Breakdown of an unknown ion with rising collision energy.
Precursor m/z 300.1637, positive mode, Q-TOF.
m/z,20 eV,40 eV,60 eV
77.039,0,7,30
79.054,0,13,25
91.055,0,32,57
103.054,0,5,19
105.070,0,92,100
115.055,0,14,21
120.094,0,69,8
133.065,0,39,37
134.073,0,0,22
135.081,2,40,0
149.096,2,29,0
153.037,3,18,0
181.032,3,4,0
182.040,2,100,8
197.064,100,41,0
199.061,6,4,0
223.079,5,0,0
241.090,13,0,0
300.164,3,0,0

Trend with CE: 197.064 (C10H13O2S+) dominant early, 105.070 (C8H9+) dominant late.
adduct	[M+H]+
fragments	241.090 C12H17O3S+, 197.064 C10H13O2S+, 182.040 C9H10O2S+, 153.037 C8H9OS+, 149.096 C10H13O+, 135.081 C9H11O+, 134.073 C9H10O+, 133.065 C9H9O+
formula	C15H25NO3S
smiles	CCCNS(=O)(=O)c1cc(C(C)C)c(C)cc1OCC
